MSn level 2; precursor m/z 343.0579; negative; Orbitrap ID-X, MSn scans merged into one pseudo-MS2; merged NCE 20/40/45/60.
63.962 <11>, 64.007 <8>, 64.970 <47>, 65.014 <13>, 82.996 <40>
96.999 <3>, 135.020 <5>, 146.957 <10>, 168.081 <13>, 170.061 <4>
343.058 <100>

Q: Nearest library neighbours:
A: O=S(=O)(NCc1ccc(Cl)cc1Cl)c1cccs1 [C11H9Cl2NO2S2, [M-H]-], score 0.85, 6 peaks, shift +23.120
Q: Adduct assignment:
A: [M-H]-
Q: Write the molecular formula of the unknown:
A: C17H16N2O2S2
Q: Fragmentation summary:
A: 168.081 C12H10N-; 146.957 C4H3O2S2-; 82.996 C4H3S-; 64.970 HO2S-; 63.962 O2S-
Q: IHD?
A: 11
Q: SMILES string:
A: Cc1cccc(-c2ncccc2CNS(=O)(=O)c2cccs2)c1
Q: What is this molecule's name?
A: N-{[2-(3-METHYLPHENYL)PYRIDIN-3-YL]METHYL}THIOPHENE-2-SULFONAMIDE
